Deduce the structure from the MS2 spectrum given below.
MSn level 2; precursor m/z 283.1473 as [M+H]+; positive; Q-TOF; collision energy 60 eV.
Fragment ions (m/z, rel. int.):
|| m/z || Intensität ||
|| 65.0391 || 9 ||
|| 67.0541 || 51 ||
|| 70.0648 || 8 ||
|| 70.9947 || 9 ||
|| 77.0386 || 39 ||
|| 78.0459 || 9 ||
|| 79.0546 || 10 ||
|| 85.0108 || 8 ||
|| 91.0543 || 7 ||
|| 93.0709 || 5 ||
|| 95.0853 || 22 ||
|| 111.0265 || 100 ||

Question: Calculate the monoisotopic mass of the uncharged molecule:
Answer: 282.1402
Question: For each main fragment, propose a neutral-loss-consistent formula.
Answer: 111.0265 C6H7S+, 77.0386 C6H5+, 67.0541 C5H7+
Question: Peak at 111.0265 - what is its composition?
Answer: C6H7S+
Question: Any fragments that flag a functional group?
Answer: 70.0648 = pyrrolinium (proline/pyrrolidine immonium)
Question: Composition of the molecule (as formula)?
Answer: C14H22N2O2S
Question: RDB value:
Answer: 5
Question: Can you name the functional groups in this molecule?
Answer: alcohol; urea; pyrrolidine; thiophene
Question: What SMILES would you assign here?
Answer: Cc1ccsc1CNC(=O)N1CCC(CCCO)C1
